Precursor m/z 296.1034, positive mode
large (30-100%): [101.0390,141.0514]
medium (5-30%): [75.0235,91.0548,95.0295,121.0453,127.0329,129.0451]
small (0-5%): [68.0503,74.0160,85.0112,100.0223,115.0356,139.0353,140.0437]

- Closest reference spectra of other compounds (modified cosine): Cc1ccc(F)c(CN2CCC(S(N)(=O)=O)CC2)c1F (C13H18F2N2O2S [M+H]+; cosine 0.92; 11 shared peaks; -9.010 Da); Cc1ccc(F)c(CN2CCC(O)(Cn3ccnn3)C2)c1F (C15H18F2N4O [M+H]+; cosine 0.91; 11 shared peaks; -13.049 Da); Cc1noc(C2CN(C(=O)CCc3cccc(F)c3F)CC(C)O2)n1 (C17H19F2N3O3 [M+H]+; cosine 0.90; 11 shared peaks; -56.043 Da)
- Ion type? [M+H]+
- Which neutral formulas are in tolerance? C11H16F3N3OS (-1.7 ppm), C14H15F2N3S (+2.2 ppm), C11H13F4N3O2 (+5.9 ppm), C16H13F4N (-7.8 ppm); 36 CHNOPSFCl formulas within 10 ppm
- What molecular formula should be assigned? C14H15F2N3S
- Give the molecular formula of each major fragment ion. 141.0514 C8H7F2+; 127.0329 C5H7N2S+; 121.0453 C8H6F+; 115.0356 C6H5F2+; 101.0390 C8H5+; 95.0295 C6H4F+; 91.0548 C7H7+
- Are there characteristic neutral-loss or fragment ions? 91.0548 = benzyl/tropylium
- Proposed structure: Cc1cc(F)c(CNCc2nnc(C3CC3)s2)c(F)c1
- State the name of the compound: [(5-cyclopropyl-1,3,4-thiadiazol-2-yl)methyl][(2,6-difluoro-4-methylphenyl)methyl]amine
- Which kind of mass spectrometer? Bruker timsTOF Pro 2
- Energy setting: 60 eV
- CCS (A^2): 167.6
